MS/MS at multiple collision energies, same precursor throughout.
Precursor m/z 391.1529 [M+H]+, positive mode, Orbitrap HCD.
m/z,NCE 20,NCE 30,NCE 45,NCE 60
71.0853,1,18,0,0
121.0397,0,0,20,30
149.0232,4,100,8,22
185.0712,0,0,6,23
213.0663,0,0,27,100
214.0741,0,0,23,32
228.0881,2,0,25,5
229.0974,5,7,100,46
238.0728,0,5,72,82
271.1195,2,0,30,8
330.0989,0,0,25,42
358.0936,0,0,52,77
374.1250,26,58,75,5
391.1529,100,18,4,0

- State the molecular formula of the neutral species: C20H18N6O3
- Molecular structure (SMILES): n1cccc(C(N)=O)c1Nc1nc(-c2ccc(OC)c(OC)c2)cc2nccn12
- Substance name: BAY 61-3606
